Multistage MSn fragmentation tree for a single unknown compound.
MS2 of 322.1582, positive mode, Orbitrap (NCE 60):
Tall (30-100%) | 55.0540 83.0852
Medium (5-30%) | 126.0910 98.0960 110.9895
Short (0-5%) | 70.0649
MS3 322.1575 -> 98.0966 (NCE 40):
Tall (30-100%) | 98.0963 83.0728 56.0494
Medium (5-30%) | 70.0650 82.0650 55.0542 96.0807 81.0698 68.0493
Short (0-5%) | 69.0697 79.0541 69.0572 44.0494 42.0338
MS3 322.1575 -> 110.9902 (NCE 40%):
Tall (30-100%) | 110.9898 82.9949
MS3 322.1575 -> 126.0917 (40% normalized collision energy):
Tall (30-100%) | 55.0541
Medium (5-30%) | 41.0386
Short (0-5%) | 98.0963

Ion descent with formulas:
C16H24N3O2S+ -(C10H12N2O2S)-> C6H12N+
C16H24N3O2S+ -(C11H21N3O)-> C5H3OS+
C16H24N3O2S+ -(C9H12N2OS)-> C7H12NO+
{"adduct": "[M+H]+", "formula": "C16H23N3O2S", "name": "1-{[4-(2-thienylcarbonyl)-1-piperazinyl]carbonyl}azepane", "smiles": "O=C(c1cccs1)N1CCN(C(=O)N2CCCCCC2)CC1"}
